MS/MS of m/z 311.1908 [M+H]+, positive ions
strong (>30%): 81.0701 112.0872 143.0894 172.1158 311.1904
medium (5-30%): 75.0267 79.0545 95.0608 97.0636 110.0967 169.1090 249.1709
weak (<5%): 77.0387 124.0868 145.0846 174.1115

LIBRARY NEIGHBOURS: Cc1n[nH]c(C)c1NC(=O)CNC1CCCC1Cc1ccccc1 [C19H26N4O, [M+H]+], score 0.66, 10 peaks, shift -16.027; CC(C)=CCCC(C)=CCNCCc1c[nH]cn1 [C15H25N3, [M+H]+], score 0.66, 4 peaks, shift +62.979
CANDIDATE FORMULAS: C15H26N4OS (+2.6 ppm), C13H31N2O2PS (-2.8 ppm), C14H28ClFN2O2 (+3.8 ppm), C11H26N4O6 (-5.5 ppm); 21 CHNOPSFCl formulas within 10 ppm
FORMULA: C15H26N4OS
FRAGMENTS: 249.1709 C13H21N4O+, 172.1158 C9H18NS+, 143.0894 C8H15S+, 112.0872 C5H10N3+, 110.0967 C7H12N+, 81.0701 C6H9+, 79.0545 C6H7+, 75.0267 C3H7S+
SMILES: CCSC1CCCCC1NCC(=O)Nc1cc(C)nn1C
INSTRUMENT: Bruker timsTOF Pro 2
COLLISION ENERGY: 20/40/60 eV combined
CCS: 179.0
